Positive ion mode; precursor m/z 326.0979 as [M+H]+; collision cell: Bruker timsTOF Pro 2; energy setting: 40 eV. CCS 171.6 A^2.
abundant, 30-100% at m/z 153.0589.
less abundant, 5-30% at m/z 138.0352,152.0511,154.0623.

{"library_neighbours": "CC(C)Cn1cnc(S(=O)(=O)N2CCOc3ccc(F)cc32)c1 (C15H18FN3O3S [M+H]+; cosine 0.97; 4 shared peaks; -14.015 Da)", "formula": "C14H16FN3O3S", "smiles": "n1cn(C(C)C)cc1S(=O)(=O)N1CCOc2cccc(F)c21", "name": "5-fluoro-4-{[1-(propan-2-yl)-1H-imidazol-4-yl]sulfonyl}-3,4-dihydro-2H-1,4-benzoxazine"}
